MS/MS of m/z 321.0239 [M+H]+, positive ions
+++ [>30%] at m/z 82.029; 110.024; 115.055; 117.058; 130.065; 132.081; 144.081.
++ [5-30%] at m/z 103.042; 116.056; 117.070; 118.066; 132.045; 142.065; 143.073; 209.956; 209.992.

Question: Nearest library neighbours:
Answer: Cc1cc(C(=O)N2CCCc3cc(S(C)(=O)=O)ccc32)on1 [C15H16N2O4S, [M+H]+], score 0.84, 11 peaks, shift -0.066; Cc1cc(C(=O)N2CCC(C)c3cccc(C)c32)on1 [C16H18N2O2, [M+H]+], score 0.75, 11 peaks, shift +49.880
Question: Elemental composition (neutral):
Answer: C14H13BrN2O2
Question: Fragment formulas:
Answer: 209.956 C8H5BrNO+; 144.081 C10H10N+; 132.081 C9H10N+; 130.065 C9H8N+; 117.070 C9H9+; 115.055 C9H7+; 110.024 C5H4NO2+; 82.029 C4H4NO+
Question: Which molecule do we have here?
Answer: 6-bromo-1-(3-methyl-1,2-oxazole-5-carbonyl)-1,2,3,4-tetrahydroquinoline
Question: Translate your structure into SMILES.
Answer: c1(C)cc(C(=O)N2CCCc3cc(Br)ccc32)on1
Question: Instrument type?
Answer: Bruker timsTOF Pro 2
Question: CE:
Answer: 60 eV
Question: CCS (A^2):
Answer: 164.1
